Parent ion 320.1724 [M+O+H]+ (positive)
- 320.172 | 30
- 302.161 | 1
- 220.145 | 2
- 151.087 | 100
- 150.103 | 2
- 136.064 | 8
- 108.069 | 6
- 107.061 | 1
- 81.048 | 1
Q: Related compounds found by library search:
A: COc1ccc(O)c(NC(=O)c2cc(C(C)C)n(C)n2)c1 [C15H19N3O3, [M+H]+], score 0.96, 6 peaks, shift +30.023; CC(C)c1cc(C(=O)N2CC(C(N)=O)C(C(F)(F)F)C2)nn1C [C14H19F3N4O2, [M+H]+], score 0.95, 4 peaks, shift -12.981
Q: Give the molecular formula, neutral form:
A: C15H21N5O2
Q: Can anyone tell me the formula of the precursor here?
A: C15H22N5O3+
Q: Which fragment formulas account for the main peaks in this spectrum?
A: 151.087 C8H11N2O+; 108.069 C6H8N2+
Q: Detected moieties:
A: amide, pyrazole
Q: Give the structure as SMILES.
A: CC(NC(=O)c1c[nH]nc1C1CCOCC1)c1cnn(C)c1
Q: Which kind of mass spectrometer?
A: Bruker timsTOF Pro 2
Q: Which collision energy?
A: 20/40/60 eV combined
Q: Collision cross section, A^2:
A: 175.2
